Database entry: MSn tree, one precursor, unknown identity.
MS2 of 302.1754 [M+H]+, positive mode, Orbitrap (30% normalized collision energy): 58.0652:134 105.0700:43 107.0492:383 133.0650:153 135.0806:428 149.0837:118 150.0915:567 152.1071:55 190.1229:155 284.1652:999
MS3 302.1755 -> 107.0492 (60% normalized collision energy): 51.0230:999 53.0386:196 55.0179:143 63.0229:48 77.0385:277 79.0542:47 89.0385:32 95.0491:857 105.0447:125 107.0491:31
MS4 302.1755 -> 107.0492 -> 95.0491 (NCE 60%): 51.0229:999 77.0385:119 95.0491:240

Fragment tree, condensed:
C18H24NO3+ -(C11H17NO2)-> C7H7O+ -(C)-> C6H7O+
FORMULA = C18H23NO3
CLASS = Benzenoids > Benzene and substituted derivatives > Phenylpropanes
NAME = isoxsuprine
SMILES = CC(COc1ccccc1)NC(C)C(O)c1ccc(O)cc1
